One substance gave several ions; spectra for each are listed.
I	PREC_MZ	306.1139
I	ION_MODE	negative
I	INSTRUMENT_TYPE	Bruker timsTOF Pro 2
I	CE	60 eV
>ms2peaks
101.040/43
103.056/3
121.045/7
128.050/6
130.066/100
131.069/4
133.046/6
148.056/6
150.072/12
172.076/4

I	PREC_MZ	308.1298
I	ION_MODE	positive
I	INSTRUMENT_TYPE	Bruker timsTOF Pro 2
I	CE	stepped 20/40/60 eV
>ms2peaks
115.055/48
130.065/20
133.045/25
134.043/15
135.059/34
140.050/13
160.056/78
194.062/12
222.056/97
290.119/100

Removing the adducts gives 307.1212 from 306.1139 as [M-H]-, 307.1225 from 308.1298 as [M+H]+.
Formula: C16H18FNO4
Fragments: from the [M+H]+ precursor, 290.119 C16H17FNO3+, 222.056 C11H9FNO3+, 160.056 C10H7FN+, 133.045 C9H6F+, 115.055 C9H7+
Smiles: O=C(O)c1cc2c(cc1F)CCN(C(=O)CC1(O)CCC1)C2
